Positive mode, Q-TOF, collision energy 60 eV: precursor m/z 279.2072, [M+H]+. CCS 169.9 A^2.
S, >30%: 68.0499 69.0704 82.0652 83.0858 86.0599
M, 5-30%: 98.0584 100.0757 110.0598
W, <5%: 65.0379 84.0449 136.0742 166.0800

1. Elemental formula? C16H26N2O2
2. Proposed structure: Cc1noc(C)c1CNC(=O)C1(C)CCC(C)C1(C)C
